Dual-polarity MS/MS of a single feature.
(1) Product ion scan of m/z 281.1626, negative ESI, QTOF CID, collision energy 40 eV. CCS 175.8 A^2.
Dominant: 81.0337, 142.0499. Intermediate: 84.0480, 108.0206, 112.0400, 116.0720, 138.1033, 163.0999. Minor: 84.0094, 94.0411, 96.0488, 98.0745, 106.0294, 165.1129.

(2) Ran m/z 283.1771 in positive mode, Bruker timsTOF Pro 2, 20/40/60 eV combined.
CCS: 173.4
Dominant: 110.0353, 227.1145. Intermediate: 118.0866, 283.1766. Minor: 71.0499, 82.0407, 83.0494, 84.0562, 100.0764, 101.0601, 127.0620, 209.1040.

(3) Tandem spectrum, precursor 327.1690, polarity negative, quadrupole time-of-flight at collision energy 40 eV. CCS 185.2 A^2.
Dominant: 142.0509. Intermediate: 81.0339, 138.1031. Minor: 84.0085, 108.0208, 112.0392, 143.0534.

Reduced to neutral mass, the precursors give 282.1699 from 281.1626 as [M-H]-; 282.1698 from 283.1771 as [M+H]+; 282.1708 from 327.1690 as [M+HCOO]-.
Q: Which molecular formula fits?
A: C13H22N4O3
Q: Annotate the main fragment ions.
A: from the [M+HCOO]- precursor, 142.0509 C6H8NO3-, 138.1031 C7H12N3-, 84.0085 C3H2NO2-, 81.0339 C5H5O-
Q: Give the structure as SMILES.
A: C1(CO)(NC(=O)Nc2cnn(C(C)(C)C)c2)CCOC1
